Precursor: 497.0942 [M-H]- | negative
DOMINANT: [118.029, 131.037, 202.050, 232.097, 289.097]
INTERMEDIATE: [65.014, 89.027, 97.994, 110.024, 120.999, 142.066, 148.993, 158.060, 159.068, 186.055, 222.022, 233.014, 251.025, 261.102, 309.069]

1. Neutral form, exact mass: 498.1032
2. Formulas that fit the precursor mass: C17H25Cl2FN6O4S (-0.9 ppm), C25H20ClF5O3 (-1.3 ppm), C14H26Cl2F2N6O5S (-3.2 ppm), C23H22N4O5S2 (-3.4 ppm); 269 CHNOPSFCl formulas within 5 ppm
3. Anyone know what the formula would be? C23H22N4O5S2
4. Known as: ethyl 2-methyl-5-oxo-1-phenyl-4-[4-(1,3-thiazol-2-ylsulfamoyl)anilino]pyrrole-2-carboxylate
5. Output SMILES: CCOC(=O)C1(C)C=C(Nc2ccc(S(=O)(=O)Nc3nccs3)cc2)C(=O)N1c1ccccc1
6. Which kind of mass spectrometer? Orbitrap ID-X, MSn scans merged into one pseudo-MS2
7. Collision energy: NCE 20/40/45/60 merged
